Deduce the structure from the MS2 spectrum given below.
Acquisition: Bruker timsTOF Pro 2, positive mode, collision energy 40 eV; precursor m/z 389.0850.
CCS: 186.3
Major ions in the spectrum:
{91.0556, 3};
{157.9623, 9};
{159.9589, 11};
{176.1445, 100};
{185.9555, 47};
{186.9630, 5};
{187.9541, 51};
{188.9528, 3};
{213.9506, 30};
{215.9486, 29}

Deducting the [M+H]+ adduct from the precursor gives 389.0850 - 1.0073 = 388.0777 Da.
The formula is C19H21BrN2O2 (-2.4 ppm, RDBE 10).
How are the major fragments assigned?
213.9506 C7H5BrNO2+, loss of C12H17N
186.9630 C6H6BrNO+, loss of C13H16NO
185.9555 C6H5BrNO+, loss of C13H17NO
176.1445 C12H18N+, loss of C7H4BrNO2
157.9623 C5H5BrN+, loss of C14H17NO2
Fragment-to-structure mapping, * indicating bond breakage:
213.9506 *C(=O)Cn1cc(Br)ccc1=O
186.9630 *Cn1cc(Br)ccc1=O
185.9555 *Cn1cc(Br)ccc1=O
176.1445 *N1CCC(Cc2ccccc2)CC1
Everything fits c1ccccc1CC1CCN(C(=O)Cn2cc(Br)ccc2=O)CC1, a C19H21BrN2O2 molecule.
